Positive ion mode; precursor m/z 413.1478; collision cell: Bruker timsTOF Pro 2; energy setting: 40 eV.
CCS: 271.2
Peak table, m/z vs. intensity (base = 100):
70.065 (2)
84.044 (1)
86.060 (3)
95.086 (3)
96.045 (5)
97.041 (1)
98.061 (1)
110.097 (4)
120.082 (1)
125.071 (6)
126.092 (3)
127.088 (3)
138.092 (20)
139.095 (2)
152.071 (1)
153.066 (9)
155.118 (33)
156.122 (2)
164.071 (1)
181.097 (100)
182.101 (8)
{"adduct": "[M+H]+", "neutral_mass": "412.1392", "precursor_ion": "C15H24F3N4O4S+", "fragments": "181.097 C9H13N2O2+, 155.118 C8H15N2O+, 138.092 C8H12NO+", "formula": "C15H23F3N4O4S", "groups": "lactam; sulfonamide; urea; piperidine; pyrrolidine; trifluoromethyl", "smiles": "O=C(NC1CCN(S(=O)(=O)C(F)(F)F)CC1)N1CCC(N2CCCC2=O)C1"}
